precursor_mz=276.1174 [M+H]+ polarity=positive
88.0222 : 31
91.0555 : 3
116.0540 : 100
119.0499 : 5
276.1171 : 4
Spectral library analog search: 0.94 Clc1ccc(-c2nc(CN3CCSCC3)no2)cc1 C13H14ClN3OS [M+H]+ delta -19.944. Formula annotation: C14H17N3OS. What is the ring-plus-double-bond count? 8. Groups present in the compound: tertiary amine, thioether, benzene ring. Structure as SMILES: C1CN(Cc2noc(-c3cccc(C)c3)n2)CCS1. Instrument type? Bruker timsTOF Pro 2. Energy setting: 20/40/60 eV combined. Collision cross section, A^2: 168.3.
